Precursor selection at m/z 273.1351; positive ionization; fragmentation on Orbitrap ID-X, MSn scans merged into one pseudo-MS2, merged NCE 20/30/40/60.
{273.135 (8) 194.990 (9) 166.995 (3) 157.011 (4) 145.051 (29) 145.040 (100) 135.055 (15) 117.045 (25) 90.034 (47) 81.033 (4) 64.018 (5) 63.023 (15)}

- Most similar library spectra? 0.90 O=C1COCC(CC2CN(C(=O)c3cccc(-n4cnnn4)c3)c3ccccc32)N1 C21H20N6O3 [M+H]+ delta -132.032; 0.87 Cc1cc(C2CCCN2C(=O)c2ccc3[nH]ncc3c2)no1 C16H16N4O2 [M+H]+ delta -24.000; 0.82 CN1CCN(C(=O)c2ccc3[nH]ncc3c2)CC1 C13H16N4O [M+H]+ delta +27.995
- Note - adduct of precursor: [M+H]+
- Chemical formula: C14H16N4O2
- Peak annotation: 145.040 C8H5N2O+, 135.055 C7H7N2O+, 117.045 C7H5N2+
- What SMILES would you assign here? CC(=O)NC1CCN(C(=O)c2ccc3nc[nH]c3c2)C1
